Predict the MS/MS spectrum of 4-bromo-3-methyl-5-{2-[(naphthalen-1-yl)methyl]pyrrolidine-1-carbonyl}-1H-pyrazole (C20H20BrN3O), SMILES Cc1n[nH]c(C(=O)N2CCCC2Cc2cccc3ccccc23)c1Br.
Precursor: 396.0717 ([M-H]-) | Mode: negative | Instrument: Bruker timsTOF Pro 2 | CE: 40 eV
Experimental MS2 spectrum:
78.9193 ... 68 | 117.9298 ... 32 | 158.9562 ... 100
Ion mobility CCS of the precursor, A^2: 187.1
